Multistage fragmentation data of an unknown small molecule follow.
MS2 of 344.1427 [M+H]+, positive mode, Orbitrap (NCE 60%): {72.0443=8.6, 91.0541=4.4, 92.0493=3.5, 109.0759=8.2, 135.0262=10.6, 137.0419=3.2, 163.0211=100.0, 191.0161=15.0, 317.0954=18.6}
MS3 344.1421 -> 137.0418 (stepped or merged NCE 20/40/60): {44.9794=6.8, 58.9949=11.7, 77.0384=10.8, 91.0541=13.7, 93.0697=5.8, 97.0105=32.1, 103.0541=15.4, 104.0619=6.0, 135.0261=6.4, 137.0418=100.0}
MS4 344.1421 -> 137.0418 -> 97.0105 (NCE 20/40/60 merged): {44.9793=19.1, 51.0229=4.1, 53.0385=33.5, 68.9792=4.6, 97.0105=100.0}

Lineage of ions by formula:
C18H22N3O2S+ -(C10H13N3O2)-> C8H9S+ -(C3H4)-> C5H5S+
What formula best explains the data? C18H21N3O2S
What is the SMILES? CN(C)C(=O)c1cc2c(s1)CCC(C(=O)NCc1ccncc1)C2
Record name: N2,N2-DIMETHYL-N5-[(PYRIDIN-4-YL)METHYL]-4,5,6,7-TETRAHYDRO-1-BENZOTHIOPHENE-2,5-DICARBOXAMIDE
